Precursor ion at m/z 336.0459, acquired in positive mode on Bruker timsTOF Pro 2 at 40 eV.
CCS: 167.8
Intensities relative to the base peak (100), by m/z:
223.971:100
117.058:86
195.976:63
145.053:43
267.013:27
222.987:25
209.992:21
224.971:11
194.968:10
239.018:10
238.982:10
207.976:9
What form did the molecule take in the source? [M+H]+. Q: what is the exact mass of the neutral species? 335.0382. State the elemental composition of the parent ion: C13H15BrN5O+. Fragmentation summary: 267.013 C11H12BrN2O+, 239.018 C10H12BrN2+, 238.982 C9H8BrN2O+, 223.971 C9H7BrNO+, 222.987 C9H8BrN2+, 195.976 C8H7BrN+, 194.968 C8H6BrN+, 117.058 C8H7N+. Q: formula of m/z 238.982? C9H8BrN2O+. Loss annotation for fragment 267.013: C2H3N3. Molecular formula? C13H14BrN5O. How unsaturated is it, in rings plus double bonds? 9. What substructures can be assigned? amide; pyridine; aryl bromide. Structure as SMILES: O=C(NCCn1ccnn1)c1cc(Br)cnc1C1CC1.
